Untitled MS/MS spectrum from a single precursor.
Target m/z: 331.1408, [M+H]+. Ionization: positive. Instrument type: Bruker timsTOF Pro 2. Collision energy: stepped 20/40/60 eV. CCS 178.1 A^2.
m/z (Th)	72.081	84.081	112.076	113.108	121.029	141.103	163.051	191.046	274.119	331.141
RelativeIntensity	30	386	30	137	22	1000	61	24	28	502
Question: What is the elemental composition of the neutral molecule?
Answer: C16H18N4O4
Question: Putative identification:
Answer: 3-({[3-(1,3-dioxaindan-5-yl)-1,2,4-oxadiazol-5-yl]methyl}amino)-4,4-dimethylpyrrolidin-2-one
Question: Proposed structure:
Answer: CC1(C)CNC(=O)C1NCc1nc(-c2ccc3c(c2)OCO3)no1
